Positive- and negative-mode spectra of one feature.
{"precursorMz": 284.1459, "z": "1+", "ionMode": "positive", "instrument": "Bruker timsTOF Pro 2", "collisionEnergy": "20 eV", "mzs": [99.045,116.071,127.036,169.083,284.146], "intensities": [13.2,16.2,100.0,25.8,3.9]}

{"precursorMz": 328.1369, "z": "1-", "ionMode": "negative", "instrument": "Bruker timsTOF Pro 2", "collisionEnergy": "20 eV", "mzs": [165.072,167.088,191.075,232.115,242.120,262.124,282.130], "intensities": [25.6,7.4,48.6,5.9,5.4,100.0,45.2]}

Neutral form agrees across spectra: 283.1386 from 284.1459 as [M+H]+, 283.1387 from 328.1369 as [M+HCOO]-.
{"formula": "C15H19F2NO2", "fragments": "from the [M+HCOO]- precursor, 282.130 C15H18F2NO2-; 262.124 C15H17FNO2-; 232.115 C14H15FNO-; 191.075 C11H10FNO-", "smiles": "CCCC(NC(=O)C1CCOC1)c1ccc(F)cc1F"}
